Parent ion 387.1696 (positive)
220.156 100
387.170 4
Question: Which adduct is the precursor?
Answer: [M+H]+
Question: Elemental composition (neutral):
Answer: C19H23ClN6O
Question: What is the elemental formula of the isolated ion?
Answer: C19H24ClN6O+
Question: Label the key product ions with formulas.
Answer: 220.156 C11H18N5+
Question: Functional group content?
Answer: urea; benzene ring; piperazine; aryl chloride
Question: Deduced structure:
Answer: c1c(Cl)ccc(NC(=O)N2CCN(C3=CC4=NC(C)CN4C=N3)CC2)c1C
Question: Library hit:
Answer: N-(4-CHLORO-2-METHYLPHENYL)-4-{2-METHYL-2H,3H-IMIDAZO[1,2-C]PYRIMIDIN-7-YL}PIPERAZINE-1-CARBOXAMIDE
Question: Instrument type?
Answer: Orbitrap ID-X
Question: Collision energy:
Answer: NCE 45%
